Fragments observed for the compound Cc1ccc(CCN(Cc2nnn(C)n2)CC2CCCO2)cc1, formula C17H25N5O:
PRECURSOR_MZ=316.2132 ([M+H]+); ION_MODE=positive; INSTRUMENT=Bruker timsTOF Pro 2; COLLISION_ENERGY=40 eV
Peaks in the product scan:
{91.055, 9}
{117.070, 8}
{119.086, 100}
{220.170, 12}
{232.170, 4}
